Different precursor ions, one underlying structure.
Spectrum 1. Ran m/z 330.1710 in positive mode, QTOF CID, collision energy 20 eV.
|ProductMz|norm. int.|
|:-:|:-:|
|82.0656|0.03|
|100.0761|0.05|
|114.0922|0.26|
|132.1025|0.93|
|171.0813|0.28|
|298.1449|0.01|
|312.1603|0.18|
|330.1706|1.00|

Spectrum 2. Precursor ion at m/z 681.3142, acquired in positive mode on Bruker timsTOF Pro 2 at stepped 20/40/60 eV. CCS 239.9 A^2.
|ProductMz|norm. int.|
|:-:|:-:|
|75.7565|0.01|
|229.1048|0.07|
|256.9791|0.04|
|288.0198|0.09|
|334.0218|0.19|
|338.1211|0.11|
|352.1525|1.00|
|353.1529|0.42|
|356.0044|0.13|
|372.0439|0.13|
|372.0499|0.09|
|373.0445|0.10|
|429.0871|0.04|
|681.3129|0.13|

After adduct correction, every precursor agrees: 329.1637 from 330.1710 as [M+H]+; 329.1625 from 681.3142 as [2M+Na]+.
FORMULA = C19H23NO4
FRAGMENTS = from the [2M+Na]+ precursor, 352.1525 C19H23NNaO4+
SMILES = COc1ccc2cccc(CC(=O)N3CC(OC)CC3CO)c2c1
